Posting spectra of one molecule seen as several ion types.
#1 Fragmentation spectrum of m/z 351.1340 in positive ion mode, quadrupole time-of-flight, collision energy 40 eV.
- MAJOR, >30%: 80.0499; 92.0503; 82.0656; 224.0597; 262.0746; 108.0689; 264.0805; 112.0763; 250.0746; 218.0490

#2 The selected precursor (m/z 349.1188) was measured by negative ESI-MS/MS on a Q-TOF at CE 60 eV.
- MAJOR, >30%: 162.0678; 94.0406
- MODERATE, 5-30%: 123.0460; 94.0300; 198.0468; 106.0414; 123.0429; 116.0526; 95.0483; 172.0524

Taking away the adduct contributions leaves 350.1267 from 351.1340 as [M+H]+, 350.1261 from 349.1188 as [M-H]-.
Formula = C15H19ClN6O2
Fragments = from the [M+H]+ precursor, 262.0746 C13H13ClN3O+, 224.0597 C10H11ClN3O+, 108.0689 C6H8N2+, 82.0656 C5H8N+, 80.0499 C5H6N+
Smiles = c1nc(N2CC(OC)C(c3c[nH]nn3)C2)c(Cl)cc1C(=O)N(C)C
